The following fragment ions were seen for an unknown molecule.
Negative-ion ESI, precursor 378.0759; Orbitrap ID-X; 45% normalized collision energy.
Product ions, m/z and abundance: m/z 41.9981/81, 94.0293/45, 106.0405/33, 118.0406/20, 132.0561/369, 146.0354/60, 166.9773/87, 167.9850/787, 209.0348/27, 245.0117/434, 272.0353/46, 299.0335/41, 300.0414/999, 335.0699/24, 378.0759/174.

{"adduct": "[M-H]-", "neutral_mass": "379.0836", "precursor_ion": "C19H13ClN5O2-", "fragments": "300.0414 C14H9ClN4O2-, 299.0335 C14H8ClN4O2-, 245.0117 C12H6ClN2O2-, 167.9850 C7H3ClNO2-, 146.0354 C7H4N3O-, 132.0561 C7H6N3-, 94.0293 C5H4NO-, 41.9981 CNO-", "diagnostic_ions": "41.9981 = cyanate", "formula": "C19H14ClN5O2", "rdbe": "15", "groups": "amide; benzene ring; pyridine; pyrazole; aryl chloride", "name": "N-[3-chloro-4-(pyridin-4-yloxy)phenyl]-3-methyl-2H-pyrazolo[3,4-b]pyridine-5-carboxamide", "smiles": "Cc1[nH]nc2ncc(C(=O)Nc3ccc(Oc4ccncc4)c(Cl)c3)cc12"}
